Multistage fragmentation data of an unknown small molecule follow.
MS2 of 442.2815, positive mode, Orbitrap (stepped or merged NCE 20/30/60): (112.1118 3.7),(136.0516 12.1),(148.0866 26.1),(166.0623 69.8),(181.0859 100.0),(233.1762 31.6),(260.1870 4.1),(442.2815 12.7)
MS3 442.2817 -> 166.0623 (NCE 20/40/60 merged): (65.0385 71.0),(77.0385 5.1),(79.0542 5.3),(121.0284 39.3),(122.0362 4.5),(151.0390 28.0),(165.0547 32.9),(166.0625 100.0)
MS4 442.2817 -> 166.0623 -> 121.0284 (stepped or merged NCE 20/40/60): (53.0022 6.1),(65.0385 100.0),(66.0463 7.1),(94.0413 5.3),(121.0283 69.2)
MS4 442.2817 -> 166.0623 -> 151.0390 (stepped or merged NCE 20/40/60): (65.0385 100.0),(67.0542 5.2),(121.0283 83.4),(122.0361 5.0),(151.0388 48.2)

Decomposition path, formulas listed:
C24H36N5O3+ -(C15H26N5)-> C9H10O3+ -(C2H5O)-> C7H5O2+
C24H36N5O3+ -(C15H26N5)-> C9H10O3+ -(CH3)-> C8H7O3+
ADDUCT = [M+H]+
FORMULA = C24H35N5O3
SMILES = CCCN1CCN(c2ncc3c(n2)CCN(Cc2ccc(OC)c(OC)c2OC)C3)CC1
NAME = 1-PROPYL-4-{6-[(2,3,4-TRIMETHOXYPHENYL)METHYL]-5H,6H,7H,8H-PYRIDO[4,3-D]PYRIMIDIN-2-YL}PIPERAZINE
